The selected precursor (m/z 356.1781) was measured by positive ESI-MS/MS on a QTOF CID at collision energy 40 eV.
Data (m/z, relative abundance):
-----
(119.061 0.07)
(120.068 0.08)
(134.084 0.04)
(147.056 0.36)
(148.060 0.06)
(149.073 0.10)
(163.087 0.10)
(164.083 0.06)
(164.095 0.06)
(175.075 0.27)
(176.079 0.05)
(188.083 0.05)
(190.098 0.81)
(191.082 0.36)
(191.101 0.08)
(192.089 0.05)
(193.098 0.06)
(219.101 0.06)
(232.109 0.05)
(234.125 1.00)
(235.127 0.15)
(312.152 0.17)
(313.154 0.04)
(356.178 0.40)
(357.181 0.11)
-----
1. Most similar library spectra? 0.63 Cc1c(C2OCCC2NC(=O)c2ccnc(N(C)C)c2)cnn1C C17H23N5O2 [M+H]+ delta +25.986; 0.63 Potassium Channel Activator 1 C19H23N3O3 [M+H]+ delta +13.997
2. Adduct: [M+H]+
3. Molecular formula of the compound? C20H22FN3O2
4. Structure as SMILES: O=C(NC1CC(c2ccccc2F)C1)c1ccc(N2CCOCC2)nc1
